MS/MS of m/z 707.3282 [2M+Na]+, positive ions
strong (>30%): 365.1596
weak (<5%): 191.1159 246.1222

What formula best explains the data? C18H22N4O3
Write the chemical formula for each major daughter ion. 365.1596 C18H22N4NaO3+, 246.1222 C11H17N3NaO2+
Proposed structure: O=C(NC1CCN(C(=O)NCc2noc3ccccc23)CC1)C1CC1
Instrument: Bruker timsTOF Pro 2
CE: 20/40/60 eV combined
Collision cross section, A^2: 252.9
